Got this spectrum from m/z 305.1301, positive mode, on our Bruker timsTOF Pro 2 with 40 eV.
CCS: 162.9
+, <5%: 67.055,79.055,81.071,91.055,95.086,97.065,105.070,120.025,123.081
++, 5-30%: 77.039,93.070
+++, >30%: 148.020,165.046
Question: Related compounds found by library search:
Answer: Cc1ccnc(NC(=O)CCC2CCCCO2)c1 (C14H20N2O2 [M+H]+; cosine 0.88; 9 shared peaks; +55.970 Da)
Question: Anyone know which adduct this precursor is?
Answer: [M+H]+
Question: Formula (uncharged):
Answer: C16H17FN2O3
Question: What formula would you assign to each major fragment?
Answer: 165.046 C8H6FN2O+, 148.020 C8H3FNO+, 93.070 C7H9+
Question: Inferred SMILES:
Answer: c1ccc(F)c(C#N)c1C(=O)NC1CC(O)C12CCOCC2
